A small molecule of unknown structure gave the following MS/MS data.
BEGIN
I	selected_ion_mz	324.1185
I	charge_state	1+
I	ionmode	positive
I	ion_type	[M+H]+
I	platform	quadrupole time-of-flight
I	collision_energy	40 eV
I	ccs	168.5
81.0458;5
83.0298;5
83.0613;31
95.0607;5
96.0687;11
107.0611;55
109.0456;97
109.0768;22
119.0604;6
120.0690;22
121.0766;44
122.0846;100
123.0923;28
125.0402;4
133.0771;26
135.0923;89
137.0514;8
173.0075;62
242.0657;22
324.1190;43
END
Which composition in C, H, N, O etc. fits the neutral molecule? C15H18FN3O2S. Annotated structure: Cc1cc(F)ccc1S(=O)(=O)N1CCCC1c1nccn1C.
